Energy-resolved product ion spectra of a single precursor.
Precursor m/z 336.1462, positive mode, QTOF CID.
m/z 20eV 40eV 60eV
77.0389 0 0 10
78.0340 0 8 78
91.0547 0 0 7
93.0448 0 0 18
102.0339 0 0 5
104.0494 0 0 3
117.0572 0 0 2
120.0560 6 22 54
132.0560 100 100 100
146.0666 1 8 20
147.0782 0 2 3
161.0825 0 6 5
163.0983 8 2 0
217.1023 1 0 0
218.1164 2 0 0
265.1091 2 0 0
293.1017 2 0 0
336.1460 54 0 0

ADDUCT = [M+H]+
FRAGMENTS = 132.0560 C7H6N3+; 120.0560 C6H6N3+; 78.0340 C5H4N+; 77.0389 C6H5+
FORMULA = C18H17N5O2
SMILES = CC(Oc1ccccc1C#N)C(=O)N(C)Cc1nnc2ccccn12
